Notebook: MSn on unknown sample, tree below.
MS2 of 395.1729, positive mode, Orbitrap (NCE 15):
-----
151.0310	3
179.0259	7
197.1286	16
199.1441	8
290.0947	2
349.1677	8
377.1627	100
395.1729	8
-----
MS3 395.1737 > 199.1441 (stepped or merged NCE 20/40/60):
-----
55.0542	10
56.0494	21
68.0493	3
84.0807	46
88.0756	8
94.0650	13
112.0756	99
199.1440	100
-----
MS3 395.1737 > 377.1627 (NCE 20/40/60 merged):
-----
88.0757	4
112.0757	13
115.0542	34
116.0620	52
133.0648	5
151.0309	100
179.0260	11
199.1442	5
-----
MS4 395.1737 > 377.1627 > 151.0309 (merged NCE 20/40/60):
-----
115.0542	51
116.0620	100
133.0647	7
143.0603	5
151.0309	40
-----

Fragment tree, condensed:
C20H28ClN2O4+ -(C10H9ClO2)-> C10H19N2O2+
C20H28ClN2O4+ -(H2O)-> C20H26ClN2O3+ -(C11H18N2O3)-> C9H8Cl+
{"adduct": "[M+H]+", "formula": "C20H27ClN2O4", "smiles": "C(O)(CC)(C(=O)N1CCC(C(=O)N2CCOCC2)CC1)c1cccc(Cl)c1"}
